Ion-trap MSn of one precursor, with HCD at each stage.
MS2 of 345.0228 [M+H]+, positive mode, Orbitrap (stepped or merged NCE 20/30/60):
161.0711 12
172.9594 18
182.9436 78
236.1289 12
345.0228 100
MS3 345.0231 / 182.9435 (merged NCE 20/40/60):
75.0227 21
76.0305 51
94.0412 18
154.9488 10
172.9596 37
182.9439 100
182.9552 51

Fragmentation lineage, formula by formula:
C16H14BrN2O2+, minus C9H10N2O gives C7H4BrO+
Neutral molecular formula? C16H13BrN2O2. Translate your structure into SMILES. CN1C(=O)Cc2cc(NC(=O)c3cccc(Br)c3)ccc21.
